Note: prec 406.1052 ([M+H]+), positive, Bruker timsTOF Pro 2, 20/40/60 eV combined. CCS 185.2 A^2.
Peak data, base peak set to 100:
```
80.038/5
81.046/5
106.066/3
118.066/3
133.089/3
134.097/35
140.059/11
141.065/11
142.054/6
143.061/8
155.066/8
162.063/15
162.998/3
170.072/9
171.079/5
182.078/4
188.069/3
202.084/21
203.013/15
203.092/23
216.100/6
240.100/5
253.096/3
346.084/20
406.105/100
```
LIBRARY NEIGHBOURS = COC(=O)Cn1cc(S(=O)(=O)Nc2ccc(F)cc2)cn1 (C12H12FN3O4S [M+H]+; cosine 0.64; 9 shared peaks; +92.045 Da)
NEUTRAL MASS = 405.0970
CANDIDATE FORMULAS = C16H24ClF4NS2 (+1.1 ppm), C16H18F3N3O4S (+2.3 ppm), C18H16F5NO4 (-5.0 ppm), C13H14F3N7O5 (-7.2 ppm); 181 CHNOPSFCl formulas within 10 ppm
FORMULA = C16H18F3N3O4S
PRECURSOR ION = C16H19F3N3O4S+
GROUPS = ester; methoxy; aniline nitrogen; sulfonamide; benzene ring; pyrazole; trifluoromethyl
SMILES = COC(=O)Cn1cc(S(=O)(=O)Nc2ccc(C(C)(C)C(F)(F)F)cc2)cn1
